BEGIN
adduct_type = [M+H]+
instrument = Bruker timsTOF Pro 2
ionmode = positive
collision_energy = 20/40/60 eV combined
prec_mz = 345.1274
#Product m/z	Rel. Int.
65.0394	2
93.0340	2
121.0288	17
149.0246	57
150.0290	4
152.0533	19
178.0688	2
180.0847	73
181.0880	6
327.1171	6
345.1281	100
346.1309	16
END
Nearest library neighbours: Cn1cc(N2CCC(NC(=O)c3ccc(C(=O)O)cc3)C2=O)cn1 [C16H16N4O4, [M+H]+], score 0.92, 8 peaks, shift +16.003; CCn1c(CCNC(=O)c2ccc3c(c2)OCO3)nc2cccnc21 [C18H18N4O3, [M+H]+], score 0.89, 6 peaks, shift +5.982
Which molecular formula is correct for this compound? C18H20N2O3S
Fragmentation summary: 327.1171 C18H19N2O2S+; 180.0847 C10H14NS+; 152.0533 C8H10NS+; 149.0246 C8H5O3+; 121.0288 C7H5O2+
Rings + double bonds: 10
Output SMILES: O=C(O)c1ccc(C(=O)NCCCc2nc3c(s2)CCCC3)cc1
